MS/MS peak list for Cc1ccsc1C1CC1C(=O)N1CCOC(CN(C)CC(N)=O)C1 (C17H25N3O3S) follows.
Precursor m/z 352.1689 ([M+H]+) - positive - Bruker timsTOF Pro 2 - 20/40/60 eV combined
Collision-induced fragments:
mz         INTENSITY  Annotation
91.054     33
97.011     104        C5H5S+
103.054    91
122.019    33         C7H6S+
127.087    71         C6H11N2O+
131.049    141
132.057    101        C7H6N3+
135.027    47         C8H7S+
137.042    285        C8H9S+
150.014    157
165.037    496        C9H9OS+
188.140    127        C8H18N3O2+
195.114    39         C10H15N2O2+
264.106    45         C14H18NO2S+
307.148    186        C16H23N2O2S+
352.170    999        C17H26N3O3S+
CCS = 181.6
